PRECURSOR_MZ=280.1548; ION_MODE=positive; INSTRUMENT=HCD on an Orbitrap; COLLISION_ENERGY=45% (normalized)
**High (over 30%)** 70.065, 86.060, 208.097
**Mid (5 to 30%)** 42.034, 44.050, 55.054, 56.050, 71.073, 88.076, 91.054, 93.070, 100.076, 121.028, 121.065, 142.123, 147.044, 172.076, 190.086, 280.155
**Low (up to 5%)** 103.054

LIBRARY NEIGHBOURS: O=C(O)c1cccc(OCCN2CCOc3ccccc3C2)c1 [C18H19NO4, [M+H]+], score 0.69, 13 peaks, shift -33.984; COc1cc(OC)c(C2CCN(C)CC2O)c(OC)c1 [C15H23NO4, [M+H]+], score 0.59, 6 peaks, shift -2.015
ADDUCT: [M+H]+
NEUTRAL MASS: 279.1471
FORMULA: C15H21NO4
FRAGMENTS: 208.097 C11H14NO3+, 86.060 C4H8NO+, 70.065 C4H8N+
DIAGNOSTIC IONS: 100.076 = methylene-morpholinium
SMILES: CCC1COCCN1CCOc1cccc(C(=O)O)c1
